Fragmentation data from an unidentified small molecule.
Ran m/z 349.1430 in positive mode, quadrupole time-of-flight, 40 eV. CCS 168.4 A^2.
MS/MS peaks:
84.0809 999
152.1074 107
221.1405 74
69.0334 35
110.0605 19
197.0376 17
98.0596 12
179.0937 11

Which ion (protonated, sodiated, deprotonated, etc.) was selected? [M+H]+. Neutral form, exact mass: 348.1353. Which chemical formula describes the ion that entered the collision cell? C17H22ClN4O2+. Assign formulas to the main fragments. 221.1405 C11H17N4O+, 152.1074 C9H14NO+, 84.0809 C5H10N+, 69.0334 C4H5O+. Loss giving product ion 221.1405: C6H5ClO. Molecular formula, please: C17H21ClN4O2. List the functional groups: amide, benzene ring, piperidine, aryl chloride. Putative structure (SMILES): O=C(CCCOc1ccccc1Cl)N1CCCC(n2cncn2)C1.
